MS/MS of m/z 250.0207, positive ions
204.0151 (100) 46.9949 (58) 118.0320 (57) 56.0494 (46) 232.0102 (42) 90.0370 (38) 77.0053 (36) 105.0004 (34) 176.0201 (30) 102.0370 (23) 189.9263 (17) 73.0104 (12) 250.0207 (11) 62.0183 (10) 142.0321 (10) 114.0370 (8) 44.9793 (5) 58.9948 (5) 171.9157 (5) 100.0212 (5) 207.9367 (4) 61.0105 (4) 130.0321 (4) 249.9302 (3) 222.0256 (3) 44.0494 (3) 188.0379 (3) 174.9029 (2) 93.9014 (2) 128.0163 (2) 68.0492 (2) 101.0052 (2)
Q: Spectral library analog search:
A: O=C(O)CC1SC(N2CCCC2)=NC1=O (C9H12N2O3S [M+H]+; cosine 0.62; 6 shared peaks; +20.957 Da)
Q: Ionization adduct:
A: [M+H]+
Q: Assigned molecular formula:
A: C8H11NO4S2
Q: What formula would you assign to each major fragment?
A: 232.0102 C8H10NO3S2+; 204.0151 C7H10NO2S2+; 118.0320 C4H8NOS+; 105.0004 C3H5O2S+; 90.0370 C3H8NS+; 77.0053 C2H5OS+; 56.0494 C3H6N+; 46.9949 CH3S+
Q: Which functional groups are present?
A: carboxylic acid, amide, thioether
Q: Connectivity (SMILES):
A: O=C(O)CSCC(=O)NC1CCSC1=O
Q: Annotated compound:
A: Erdosteine
Q: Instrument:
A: Orbitrap ID-X
Q: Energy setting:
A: merged NCE 15/20/60
